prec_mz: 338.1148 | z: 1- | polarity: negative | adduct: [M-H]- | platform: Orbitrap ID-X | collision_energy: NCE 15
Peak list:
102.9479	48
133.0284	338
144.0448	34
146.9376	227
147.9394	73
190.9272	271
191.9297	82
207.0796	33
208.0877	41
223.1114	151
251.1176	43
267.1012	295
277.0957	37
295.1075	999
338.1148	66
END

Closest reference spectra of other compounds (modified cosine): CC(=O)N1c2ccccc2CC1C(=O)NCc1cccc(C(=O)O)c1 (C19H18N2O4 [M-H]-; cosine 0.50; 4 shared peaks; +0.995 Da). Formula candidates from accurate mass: C8H21ClF3N7S (+0.3 ppm), C18H17N3O4 (+0.5 ppm), C11H17N9O2S (-1.5 ppm), C16H22NO5P (-4.4 ppm); 32 CHNOPSFCl formulas within 5 ppm. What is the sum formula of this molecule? C18H17N3O4. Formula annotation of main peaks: 295.1075 C17H15N2O3-; 277.0957 C17H13N2O2-; 251.1176 C16H15N2O-; 144.0448 C9H6NO-; 133.0284 C8H5O2-. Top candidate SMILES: COc1ccc(C(CC2OC(=O)c3ccccc32)=NNC(N)=O)cc1.
